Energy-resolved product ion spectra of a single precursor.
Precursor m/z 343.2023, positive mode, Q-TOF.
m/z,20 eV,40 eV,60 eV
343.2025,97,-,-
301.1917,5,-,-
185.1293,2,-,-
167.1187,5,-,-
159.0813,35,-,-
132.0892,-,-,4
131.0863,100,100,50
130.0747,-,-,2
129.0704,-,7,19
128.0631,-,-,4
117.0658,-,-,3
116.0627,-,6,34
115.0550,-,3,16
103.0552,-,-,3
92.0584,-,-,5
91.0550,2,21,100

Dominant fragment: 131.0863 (C10H11+) at low energy, 91.0550 (C7H7+) at high energy.
{"adduct": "[M+H]+", "fragments": "159.0813 C11H11O+; 131.0863 C10H11+; 129.0704 C10H9+; 116.0627 C9H8+; 115.0550 C9H7+; 91.0550 C7H7+", "formula": "C20H26N2O3", "smiles": "CC(=O)N1CCOC2CCN(C(=O)C3(c4ccccc4C)CC3)CC21"}
